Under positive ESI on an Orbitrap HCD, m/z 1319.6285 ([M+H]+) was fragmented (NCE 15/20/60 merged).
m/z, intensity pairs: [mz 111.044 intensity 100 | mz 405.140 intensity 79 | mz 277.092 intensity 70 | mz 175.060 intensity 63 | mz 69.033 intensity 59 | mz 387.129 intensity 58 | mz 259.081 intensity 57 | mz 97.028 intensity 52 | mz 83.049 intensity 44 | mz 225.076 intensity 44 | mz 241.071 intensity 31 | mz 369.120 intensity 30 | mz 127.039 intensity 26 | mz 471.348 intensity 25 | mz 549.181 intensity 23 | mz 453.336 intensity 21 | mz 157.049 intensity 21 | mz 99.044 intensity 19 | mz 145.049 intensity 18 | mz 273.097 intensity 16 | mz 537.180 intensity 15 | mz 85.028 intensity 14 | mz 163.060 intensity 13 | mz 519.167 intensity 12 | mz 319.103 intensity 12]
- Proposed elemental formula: C63H98O29
- Inferred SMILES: C1(O)C(OC2C(OC(=O)C34C=CC5(C)C(=CCC6C7(C)CC(O)C(OC8OC(CO)C(O)C(O)C8OC8OCC(OC(=O)CC(C)(O)CC(=O)O)C(O)C8O)C(C)(C)C7CCC65C)C3CC(C)(C)CC4)OCC(O)C2OC2OCC(O)C(O)C2O)OC(C)C(O)C1O
- Putative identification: Tubeimoside 1
